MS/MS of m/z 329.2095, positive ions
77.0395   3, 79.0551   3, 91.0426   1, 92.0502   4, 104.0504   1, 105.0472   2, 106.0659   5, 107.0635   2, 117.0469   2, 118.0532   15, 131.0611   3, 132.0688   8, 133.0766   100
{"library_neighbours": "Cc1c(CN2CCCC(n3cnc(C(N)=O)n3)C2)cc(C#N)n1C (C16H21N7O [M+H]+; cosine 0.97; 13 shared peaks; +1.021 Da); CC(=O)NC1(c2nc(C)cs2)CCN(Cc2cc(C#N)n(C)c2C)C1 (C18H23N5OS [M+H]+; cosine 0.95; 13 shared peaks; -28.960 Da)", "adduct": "[M+H]+", "formula": "C17H24N6O", "rdbe": "9", "groups": "alcohol, secondary amine, nitrile", "smiles": "Cc1c(CNC2CCCCC2n2cc(CO)nn2)cc(C#N)n1C", "instrument": "Bruker timsTOF Pro 2", "collision_energy": "60 eV", "ccs": "186.1"}
